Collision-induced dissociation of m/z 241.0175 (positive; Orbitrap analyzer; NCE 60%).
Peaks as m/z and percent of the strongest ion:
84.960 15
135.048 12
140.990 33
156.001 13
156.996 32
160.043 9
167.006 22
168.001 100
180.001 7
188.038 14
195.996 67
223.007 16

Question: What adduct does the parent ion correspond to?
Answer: [M+H]+
Question: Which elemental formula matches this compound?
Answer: C10H6ClFN2O2
Question: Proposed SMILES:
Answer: O=C(O)c1cn[nH]c1-c1ccc(F)c(Cl)c1
